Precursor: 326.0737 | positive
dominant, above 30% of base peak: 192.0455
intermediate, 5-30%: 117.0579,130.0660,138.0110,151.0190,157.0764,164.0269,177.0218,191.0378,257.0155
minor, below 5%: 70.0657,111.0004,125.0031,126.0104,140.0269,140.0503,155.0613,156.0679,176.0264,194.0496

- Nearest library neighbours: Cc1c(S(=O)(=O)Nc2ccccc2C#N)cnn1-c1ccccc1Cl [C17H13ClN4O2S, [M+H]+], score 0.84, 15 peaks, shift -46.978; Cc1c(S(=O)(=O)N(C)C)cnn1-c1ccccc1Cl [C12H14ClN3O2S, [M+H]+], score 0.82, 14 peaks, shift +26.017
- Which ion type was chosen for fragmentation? [M+H]+
- Exact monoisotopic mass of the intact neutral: 325.0652
- Formula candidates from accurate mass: C10H17FN3O4PS (+0.9 ppm), C8H18ClF2N3O4S (-3.2 ppm), C14H16ClN3O2S (+3.8 ppm), C12H12FN5O3S (+6.0 ppm), C9H17Cl2N7S (+6.5 ppm); 80 CHNOPSFCl formulas within 10 ppm
- Identify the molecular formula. C14H16ClN3O2S
- Groups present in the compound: sulfonamide; benzene ring; pyrazole; aryl chloride
- What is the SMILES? Cc1c(S(=O)(=O)NC2(C)CC2)cnn1-c1ccc(Cl)cc1
- Which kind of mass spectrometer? Bruker timsTOF Pro 2
- Which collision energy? 40 eV
- CCS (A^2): 178.5
